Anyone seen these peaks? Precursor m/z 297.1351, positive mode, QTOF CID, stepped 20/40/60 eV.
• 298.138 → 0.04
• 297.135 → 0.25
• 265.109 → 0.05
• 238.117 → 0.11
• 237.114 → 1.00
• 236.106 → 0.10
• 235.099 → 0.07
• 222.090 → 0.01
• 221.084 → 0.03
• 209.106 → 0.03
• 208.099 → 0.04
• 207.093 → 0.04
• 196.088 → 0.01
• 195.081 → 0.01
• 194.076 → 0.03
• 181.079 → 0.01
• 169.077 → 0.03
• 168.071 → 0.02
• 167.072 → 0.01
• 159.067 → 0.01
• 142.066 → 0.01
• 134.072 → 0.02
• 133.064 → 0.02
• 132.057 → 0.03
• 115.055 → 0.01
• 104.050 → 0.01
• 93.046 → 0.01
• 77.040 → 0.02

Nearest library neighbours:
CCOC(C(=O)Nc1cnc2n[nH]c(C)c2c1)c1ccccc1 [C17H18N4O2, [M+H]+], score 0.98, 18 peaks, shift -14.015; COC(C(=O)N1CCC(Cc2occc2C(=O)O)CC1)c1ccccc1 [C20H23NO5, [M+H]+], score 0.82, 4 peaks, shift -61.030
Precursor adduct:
[M+H]+
Neutral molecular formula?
C16H16N4O2
What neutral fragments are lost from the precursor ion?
CH4O (methanol) to 265.109
Can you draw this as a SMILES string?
COC(C(=O)Nc1cnc2[nH]nc(C)c2c1)c1ccccc1
